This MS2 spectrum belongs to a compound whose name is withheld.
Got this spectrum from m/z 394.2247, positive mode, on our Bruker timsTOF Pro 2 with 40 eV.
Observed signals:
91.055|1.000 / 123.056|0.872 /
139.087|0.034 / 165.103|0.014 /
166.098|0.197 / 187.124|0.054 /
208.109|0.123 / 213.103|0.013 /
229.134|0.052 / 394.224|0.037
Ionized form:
[M+H]+
What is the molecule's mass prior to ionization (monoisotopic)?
393.2165
Composition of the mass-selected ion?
C22H28N5O2+
Assigned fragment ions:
229.134 C14H17N2O+; 208.109 C10H14N3O2+; 187.124 C12H15N2+; 166.098 C8H12N3O+; 139.087 C7H11N2O+; 123.056 C6H7N2O+; 91.055 C7H7+
Fragment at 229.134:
C14H17N2O+
What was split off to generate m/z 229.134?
C8H11N3O
Which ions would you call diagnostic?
91.055 = benzyl/tropylium
Which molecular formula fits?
C22H27N5O2
Total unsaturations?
12
Substructures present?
amide; benzene ring; morpholine; pyrazole
Connectivity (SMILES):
Cc1nn(Cc2ccccc2)c(C)c1C1COCCN1C(=O)c1cnn(C)c1C
